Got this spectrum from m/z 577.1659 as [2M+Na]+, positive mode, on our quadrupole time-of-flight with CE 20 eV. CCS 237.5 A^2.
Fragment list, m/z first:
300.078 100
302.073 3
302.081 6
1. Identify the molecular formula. C13H15N3O2S
